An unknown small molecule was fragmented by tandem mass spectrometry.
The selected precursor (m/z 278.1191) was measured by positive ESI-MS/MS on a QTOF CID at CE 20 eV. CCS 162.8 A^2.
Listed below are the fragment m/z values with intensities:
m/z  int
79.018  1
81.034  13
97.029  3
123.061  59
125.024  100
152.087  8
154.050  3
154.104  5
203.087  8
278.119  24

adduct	[M+H]+
neutral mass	277.1114
precursor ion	C15H17FNO3+
formula	C15H16FNO3
groups	carboxylic acid, tertiary amine, benzene ring, furan, aryl fluoride
smiles	Cc1ccc(F)c(CN(C)Cc2ccc(C(=O)O)o2)c1
